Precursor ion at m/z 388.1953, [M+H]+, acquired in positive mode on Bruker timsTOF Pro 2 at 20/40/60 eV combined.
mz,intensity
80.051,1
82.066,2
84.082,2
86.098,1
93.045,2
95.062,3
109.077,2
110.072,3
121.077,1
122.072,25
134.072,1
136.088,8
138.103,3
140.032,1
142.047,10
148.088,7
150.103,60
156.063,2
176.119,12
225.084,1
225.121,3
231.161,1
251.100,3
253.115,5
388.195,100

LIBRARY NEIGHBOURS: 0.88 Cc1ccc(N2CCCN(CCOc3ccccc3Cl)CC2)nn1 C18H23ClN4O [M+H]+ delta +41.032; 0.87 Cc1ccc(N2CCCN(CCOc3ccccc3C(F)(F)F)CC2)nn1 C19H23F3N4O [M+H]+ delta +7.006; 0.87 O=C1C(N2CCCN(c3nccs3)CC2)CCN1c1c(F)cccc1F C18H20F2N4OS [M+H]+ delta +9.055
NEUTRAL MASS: 387.1871
FORMULA: C20H23F2N5O
SMILES: c1(N2CCCN(C3CCN(c4c(F)cccc4F)C3=O)CC2)ccc(C)nn1
NAME: 1-(2,6-difluorophenyl)-3-[4-(6-methylpyridazin-3-yl)-1,4-diazepan-1-yl]pyrrolidin-2-one
